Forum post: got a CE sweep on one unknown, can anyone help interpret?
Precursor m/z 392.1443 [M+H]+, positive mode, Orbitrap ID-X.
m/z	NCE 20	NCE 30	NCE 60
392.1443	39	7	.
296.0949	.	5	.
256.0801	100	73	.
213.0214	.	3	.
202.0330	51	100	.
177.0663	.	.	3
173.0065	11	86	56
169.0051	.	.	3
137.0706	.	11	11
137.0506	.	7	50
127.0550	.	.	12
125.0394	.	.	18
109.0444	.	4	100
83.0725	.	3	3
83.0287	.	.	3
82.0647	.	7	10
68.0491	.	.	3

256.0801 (C12H15FNO2S+) dominates at low energy and 109.0444 (C7H6F+) at high energy.
- Identify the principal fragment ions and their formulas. 256.0801 C12H15FNO2S+; 202.0330 C8H9FNO2S+; 173.0065 C7H6FO2S+; 137.0706 C7H9N2O+; 109.0444 C7H6F+; 82.0647 C5H8N+
- Provide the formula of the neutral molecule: C19H22FN3O3S
- Connectivity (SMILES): Cc1cc(F)ccc1S(=O)(=O)N1CCC(COc2ccc(C3CC3)nn2)C1
